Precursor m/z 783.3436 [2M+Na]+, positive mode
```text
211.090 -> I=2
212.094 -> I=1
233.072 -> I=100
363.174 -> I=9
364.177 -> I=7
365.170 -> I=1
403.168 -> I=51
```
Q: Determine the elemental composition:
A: C19H28N2O4S
Q: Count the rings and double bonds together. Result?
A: 7
Q: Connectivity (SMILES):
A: CC(C)CC(C)(CC(=O)O)C(=O)N1CCCN(C(=O)c2ccsc2)CC1
Q: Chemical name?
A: 3,5-dimethyl-3-[4-(thiophene-3-carbonyl)-1,4-diazepane-1-carbonyl]hexanoic acid
Q: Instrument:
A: Bruker timsTOF Pro 2
Q: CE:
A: 60 eV
Q: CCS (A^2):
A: 266.9
